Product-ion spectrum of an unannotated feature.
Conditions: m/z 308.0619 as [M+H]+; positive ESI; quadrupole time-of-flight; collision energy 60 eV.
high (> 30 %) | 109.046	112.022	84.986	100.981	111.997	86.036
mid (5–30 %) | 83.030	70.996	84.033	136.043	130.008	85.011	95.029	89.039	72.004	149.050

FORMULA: C12H10FN5O2S
SMILES: Cc1cc(-c2noc(CSc3nnc(O)[nH]3)n2)ccc1F
